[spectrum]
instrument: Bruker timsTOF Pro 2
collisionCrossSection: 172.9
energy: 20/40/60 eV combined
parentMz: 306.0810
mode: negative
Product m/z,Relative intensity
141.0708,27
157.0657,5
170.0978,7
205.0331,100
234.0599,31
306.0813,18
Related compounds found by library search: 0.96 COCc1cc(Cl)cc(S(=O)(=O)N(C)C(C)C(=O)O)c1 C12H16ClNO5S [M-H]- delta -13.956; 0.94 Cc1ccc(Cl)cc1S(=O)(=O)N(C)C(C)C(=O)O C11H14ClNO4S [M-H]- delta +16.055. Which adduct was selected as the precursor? [M-H]-. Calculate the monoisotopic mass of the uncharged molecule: 307.0878. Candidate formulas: C15H17NO4S (+1.5 ppm), C10H20F3NO2S2 (-1.6 ppm), C12H15F2NO6 (+5.0 ppm), C8H17F3N3O4P (-8.5 ppm); 47 CHNOPSFCl formulas within 10 ppm. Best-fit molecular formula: C15H17NO4S. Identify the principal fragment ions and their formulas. 234.0599 C12H12NO2S-, 205.0331 C11H9O2S-, 141.0708 C11H9-. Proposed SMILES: Cc1ccc2cc(S(=O)(=O)N(C)C(C)C(=O)O)ccc2c1.
